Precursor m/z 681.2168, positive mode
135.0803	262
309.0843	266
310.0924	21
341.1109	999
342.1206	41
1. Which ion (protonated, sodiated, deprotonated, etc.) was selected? [2M+H]+
2. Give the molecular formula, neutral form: C16H15F3N2O3
3. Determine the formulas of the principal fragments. 341.1109 C16H16F3N2O3+, 309.0843 C15H12F3N2O2+, 135.0803 C9H11O+
4. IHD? 9
5. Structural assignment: COCc1ccc(CNC(=O)c2ccc(C(F)(F)F)c(=O)[nH]2)cc1
6. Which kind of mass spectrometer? Bruker timsTOF Pro 2
7. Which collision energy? 20 eV
8. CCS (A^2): 228.8
